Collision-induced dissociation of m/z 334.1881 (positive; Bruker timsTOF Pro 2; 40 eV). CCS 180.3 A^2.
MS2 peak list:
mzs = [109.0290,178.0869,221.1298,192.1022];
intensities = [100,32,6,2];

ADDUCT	[M+H]+
PRECURSOR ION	C16H24N5O3+
FORMULA	C16H23N5O3
RDBE	8
SMILES	Cc1occc1C(=O)NC1CCN(Cc2nc(N(C)C)no2)CC1
